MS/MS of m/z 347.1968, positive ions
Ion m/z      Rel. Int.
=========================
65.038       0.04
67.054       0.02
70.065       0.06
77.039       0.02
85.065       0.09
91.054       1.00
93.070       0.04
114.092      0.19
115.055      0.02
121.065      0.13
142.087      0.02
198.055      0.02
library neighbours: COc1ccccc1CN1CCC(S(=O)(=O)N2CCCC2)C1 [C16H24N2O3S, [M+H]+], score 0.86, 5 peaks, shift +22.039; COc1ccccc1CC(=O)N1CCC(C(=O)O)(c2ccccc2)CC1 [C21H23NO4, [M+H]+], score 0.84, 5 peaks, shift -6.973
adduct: [M+H]+
formula: C19H26N2O4
fragments: 121.065 C8H9O+; 114.092 C6H12NO+; 91.054 C7H7+
smiles: COc1ccccc1CN(C(=O)CN1CCCCC(O)C1=O)C1CC1
instrument: Bruker timsTOF Pro 2
collision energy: 60 eV
ccs: 179.2
